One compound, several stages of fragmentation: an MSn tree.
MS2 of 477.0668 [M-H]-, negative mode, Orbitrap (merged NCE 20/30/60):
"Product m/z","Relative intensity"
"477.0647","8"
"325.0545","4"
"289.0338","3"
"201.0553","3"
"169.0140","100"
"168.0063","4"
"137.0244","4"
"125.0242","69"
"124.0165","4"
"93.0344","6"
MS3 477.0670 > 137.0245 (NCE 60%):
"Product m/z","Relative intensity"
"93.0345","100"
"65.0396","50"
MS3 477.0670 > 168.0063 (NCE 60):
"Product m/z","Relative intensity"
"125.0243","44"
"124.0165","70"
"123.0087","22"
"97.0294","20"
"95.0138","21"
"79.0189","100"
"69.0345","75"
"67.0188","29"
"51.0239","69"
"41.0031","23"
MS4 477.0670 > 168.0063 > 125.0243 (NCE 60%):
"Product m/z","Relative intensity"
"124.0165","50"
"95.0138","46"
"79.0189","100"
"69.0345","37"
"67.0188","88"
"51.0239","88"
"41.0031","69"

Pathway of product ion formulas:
C21H17O13- -(C14H12O10)-> C7H5O3-
C21H17O13- -(C14H13O8)-> C7H4O5-
Molecular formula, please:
C21H18O13
Chemical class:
Benzoic acids and derivatives
Where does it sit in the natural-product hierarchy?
Shikimates and Phenylpropanoids / Phenolic acids (C6-C1)
Connectivity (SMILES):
O=C(O)C1=CC(O)C(OC(=O)c2cc(O)c(O)c(O)c2)C(OC(=O)c2cc(O)c(O)c(O)c2)C1
Substance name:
3,4-Di-o-galloylshikimicacid
